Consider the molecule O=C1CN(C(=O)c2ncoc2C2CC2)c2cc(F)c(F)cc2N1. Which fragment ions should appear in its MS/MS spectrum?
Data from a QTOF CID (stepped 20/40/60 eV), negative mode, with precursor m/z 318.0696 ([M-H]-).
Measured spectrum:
medium (5-30%)	183.0375 [C8H5F2N2O-] / 181.0218 [C8H3F2N2O-] / 168.0141 [C7H2F2N2O-] / 113.0148 [C7HN2-] / 169.0218 [C7H3F2N2O-]
tall (above 30% of base peak)	318.0700 [C15H10F2N3O3-] / 153.0270 [C7H3F2N2-] / 251.0637 [C12H9F2N2O2-]
CCS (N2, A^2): 174.9
